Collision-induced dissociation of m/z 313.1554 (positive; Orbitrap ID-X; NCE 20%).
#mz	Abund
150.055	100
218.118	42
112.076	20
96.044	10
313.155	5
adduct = [M+H]+
neutral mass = 312.1474
precursor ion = C18H21N2O3+
fragments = 218.118 C13H16NO2+; 150.055 C8H8NO2+; 112.076 C6H10NO+; 96.044 C5H6NO+
formula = C18H20N2O3
smiles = CC1CN(C(=O)CCn2ccccc2=O)Cc2ccccc2O1
